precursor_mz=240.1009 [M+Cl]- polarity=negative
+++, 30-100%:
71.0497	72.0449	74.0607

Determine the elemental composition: C9H19NO4. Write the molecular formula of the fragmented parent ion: C9H19ClNO4-. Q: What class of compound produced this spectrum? Fatty amides. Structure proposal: CC(C)(CO)C(O)C(=O)NCCCO. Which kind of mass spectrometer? Orbitrap ID-X. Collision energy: 60% (normalized).
